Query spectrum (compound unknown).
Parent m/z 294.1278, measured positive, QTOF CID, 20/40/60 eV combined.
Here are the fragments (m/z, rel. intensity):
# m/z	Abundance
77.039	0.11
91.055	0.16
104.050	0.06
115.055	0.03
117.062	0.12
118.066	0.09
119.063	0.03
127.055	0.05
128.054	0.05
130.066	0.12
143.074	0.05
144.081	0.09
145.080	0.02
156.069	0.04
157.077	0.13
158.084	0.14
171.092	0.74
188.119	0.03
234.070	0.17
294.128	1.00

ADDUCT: [M+H]+
PRECURSOR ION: C14H20N3O2S+
FRAGMENTS: 234.070 C11H12N3OS+; 188.119 C11H14N3+; 171.092 C11H11N2+; 158.084 C10H10N2+; 157.077 C10H9N2+; 156.069 C10H8N2+; 77.039 C6H5+
DIAGNOSTIC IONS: 77.039 = phenyl
FORMULA: C14H19N3O2S
GROUPS: sulfonamide; benzene ring; pyrazole
SMILES: CCCS(=O)(=O)NCCc1ccn(-c2ccccc2)n1
